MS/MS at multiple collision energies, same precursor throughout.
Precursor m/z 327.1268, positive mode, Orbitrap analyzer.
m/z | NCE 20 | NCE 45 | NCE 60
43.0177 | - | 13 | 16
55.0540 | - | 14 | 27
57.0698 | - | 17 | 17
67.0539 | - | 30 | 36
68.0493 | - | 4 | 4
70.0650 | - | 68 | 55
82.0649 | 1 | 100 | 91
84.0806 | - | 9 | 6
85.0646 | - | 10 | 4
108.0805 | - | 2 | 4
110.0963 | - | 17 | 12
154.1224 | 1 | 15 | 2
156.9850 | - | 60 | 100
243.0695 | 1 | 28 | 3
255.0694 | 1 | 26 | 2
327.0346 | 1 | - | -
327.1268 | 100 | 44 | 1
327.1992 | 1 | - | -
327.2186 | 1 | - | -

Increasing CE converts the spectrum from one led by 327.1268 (C16H21ClFN2O2+) to one led by 156.9850 (C7H3ClFO+).
adduct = [M+H]+
fragments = 255.0694 C12H13ClFN2O+, 243.0695 C11H13ClFN2O+, 156.9850 C7H3ClFO+, 154.1224 C9H16NO+, 110.0963 C7H12N+, 82.0649 C5H8N+, 70.0650 C4H8N+, 67.0539 C5H7+
formula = C16H20ClFN2O2
smiles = O=C(NC1CCN(C2CCOCC2)C1)c1ccc(F)cc1Cl
